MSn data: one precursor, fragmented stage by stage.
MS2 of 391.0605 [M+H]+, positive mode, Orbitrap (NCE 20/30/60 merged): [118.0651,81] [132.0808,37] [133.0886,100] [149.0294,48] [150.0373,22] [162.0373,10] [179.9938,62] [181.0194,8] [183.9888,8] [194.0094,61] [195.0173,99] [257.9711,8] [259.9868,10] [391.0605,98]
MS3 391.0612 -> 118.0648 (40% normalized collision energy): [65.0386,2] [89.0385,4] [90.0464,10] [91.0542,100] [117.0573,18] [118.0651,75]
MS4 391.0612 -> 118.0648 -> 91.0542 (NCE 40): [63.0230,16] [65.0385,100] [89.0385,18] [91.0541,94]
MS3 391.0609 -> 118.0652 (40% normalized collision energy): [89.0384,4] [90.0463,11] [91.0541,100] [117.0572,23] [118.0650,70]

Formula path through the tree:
C18H19N2O2S3+ -(C10H11NO2S3)-> C8H8N+ -(CHN)-> C7H7+
Formula: C18H18N2O2S3
Class: Organoheterocyclic compounds > Indoles and derivatives
Smiles: Cc1csc(-c2cc(S(=O)(=O)N3c4ccccc4CC3C)c(C)s2)n1
